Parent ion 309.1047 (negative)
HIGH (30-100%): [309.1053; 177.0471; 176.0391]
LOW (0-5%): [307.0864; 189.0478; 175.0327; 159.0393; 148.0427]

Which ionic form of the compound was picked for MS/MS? [M-H]-. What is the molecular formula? C18H15FN2O2. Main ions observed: 189.0478 C10H6FN2O-, 177.0471 C9H6FN2O-, 176.0391 C9H5FN2O-. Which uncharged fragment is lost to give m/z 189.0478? C8H8O. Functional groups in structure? benzene ring; pyrimidine; aryl fluoride. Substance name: 2-[2-(2,3-dihydro-1-benzofuran-5-yl)ethyl]-7-fluoro-3,4-dihydroquinazolin-4-one. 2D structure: O=c1[nH]c(CCc2ccc3c(c2)CCO3)nc2cc(F)ccc12. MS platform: Bruker timsTOF Pro 2. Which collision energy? 40 eV. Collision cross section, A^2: 175.3.
